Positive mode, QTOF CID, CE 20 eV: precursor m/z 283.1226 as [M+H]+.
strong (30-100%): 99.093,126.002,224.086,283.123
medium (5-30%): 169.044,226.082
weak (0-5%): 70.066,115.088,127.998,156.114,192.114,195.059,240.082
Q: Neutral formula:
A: C12H18N4O2S
Q: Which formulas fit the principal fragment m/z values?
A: 240.082 C10H14N3O2S+, 224.086 C10H14N3OS+, 169.044 C7H9N2OS+, 126.002 C5H4NOS+, 99.093 C5H11N2+
Q: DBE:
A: 6
Q: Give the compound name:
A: N-methyl-2-[4-(3-methyl-1,2-thiazole-4-carbonyl)piperazin-1-yl]acetamide
Q: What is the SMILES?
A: c1snc(C)c1C(=O)N1CCN(CC(=O)NC)CC1
